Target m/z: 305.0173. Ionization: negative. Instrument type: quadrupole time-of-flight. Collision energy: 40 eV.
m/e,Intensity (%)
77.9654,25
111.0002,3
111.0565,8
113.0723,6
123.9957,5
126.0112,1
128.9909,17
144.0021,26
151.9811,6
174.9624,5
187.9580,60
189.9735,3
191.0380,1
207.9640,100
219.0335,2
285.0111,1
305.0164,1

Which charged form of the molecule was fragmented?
[M-H]-
Which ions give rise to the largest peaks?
207.9640 C6H4ClFNO2S-, 187.9580 C6H3ClNO2S-, 77.9654 NO2S-
Which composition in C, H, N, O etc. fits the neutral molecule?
C11H12ClFN2O3S
Structural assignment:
O=C1CCC(NS(=O)(=O)c2cc(Cl)ccc2F)CN1
